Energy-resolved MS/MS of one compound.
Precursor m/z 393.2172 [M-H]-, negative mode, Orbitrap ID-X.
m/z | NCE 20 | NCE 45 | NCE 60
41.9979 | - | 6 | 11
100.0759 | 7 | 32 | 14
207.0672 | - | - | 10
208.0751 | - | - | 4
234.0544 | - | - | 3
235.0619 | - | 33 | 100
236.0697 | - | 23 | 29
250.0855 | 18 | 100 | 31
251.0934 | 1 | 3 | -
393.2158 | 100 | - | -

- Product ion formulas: 250.0855 C16H12NO2-; 100.0759 C5H10NO-; 41.9979 CNO-
- What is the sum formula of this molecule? C24H30N2O3
- Proposed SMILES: c1cccc2[nH]cc(C(CNC(=O)CC(C)C)c3ccc(OCC)c(OC)c3)c12
